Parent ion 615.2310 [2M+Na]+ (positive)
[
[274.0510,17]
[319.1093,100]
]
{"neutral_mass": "296.1195", "formula": "C14H20N2O3S", "fragments": "274.0510 C12H13NNaO3S+", "rdbe": "6", "smiles": "CCNC(=O)NC(=O)C(C)SCc1cccc(OC)c1", "instrument": "Bruker timsTOF Pro 2", "collision_energy": "40 eV", "ccs": "235.4"}
